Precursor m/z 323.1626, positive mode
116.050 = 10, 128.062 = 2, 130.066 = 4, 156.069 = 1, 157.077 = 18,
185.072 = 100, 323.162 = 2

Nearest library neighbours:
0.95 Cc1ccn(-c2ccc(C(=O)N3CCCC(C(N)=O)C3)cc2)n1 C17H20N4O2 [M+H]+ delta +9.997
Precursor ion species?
[M+H]+
Which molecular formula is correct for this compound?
C17H18N6O
Give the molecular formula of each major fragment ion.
185.072 C11H9N2O+; 157.077 C10H9N2+; 116.050 C8H6N+
Which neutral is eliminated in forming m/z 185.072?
C6H10N4
Can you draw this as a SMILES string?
Cc1ccnn1-c1ccc(C(=O)N2CCn3c(C)nnc3C2)cc1
Proposed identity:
5-methyl-1-(4-{3-methyl-5H,6H,7H,8H-[1,2,4]triazolo[4,3-a]pyrazine-7-carbonyl}phenyl)-1H-pyrazole
MS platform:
Bruker timsTOF Pro 2
Collision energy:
40 eV
CCS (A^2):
186.3
